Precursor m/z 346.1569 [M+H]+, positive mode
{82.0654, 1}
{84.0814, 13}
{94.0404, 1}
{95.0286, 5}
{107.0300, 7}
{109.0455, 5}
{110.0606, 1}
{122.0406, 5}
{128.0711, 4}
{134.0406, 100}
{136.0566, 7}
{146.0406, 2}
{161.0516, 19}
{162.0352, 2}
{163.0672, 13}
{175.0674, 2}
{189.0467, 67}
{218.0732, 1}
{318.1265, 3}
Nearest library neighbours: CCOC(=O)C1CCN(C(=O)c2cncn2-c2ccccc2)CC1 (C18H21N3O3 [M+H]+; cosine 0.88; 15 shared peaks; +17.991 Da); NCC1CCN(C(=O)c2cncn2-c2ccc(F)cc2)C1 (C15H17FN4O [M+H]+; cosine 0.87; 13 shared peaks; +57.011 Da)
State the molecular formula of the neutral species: C18H20FN3O3
Identify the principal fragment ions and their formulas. 189.0467 C10H6FN2O+, 163.0672 C9H8FN2+, 161.0516 C9H6FN2+
What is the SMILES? CCOC(=O)C1CCCN(C(=O)c2cncn2-c2ccc(F)cc2)C1
Which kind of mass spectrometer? Bruker timsTOF Pro 2
Energy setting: 60 eV
CCS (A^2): 179.4
